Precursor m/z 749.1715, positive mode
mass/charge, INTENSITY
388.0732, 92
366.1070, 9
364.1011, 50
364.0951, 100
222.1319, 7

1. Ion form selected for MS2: [2M+Na]+
2. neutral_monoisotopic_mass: 363.0905
3. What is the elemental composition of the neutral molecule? C18H19Cl2N3O
4. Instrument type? Bruker timsTOF Pro 2
5. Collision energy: 20 eV
6. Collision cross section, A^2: 259.5
